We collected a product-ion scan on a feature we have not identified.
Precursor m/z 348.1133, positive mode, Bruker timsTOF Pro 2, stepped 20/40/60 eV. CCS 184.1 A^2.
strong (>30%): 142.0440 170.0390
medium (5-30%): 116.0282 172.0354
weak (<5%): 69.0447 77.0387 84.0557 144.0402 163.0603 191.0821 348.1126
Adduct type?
[M+H]+
Determine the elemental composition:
C15H17N5O3S
Best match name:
3-(3,4-dimethoxyphenyl)-5-{1-[(4-methyl-4H-1,2,4-triazol-3-yl)sulfanyl]ethyl}-1,2,4-oxadiazole
Compound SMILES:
COc1ccc(-c2noc(C(C)Sc3nncn3C)n2)cc1OC
